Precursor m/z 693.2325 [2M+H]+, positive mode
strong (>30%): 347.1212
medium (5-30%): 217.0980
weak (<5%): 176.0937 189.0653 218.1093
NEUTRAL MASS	346.1129
FORMULA	C18H16F2N2O3
GROUPS	amide, lactam, benzene ring, aryl fluoride
SMILES	CN1C(=O)CCc2cc(NC(=O)COc3ccc(F)c(F)c3)ccc21
INSTRUMENT	Bruker timsTOF Pro 2
COLLISION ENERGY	stepped 20/40/60 eV
CCS	289.2
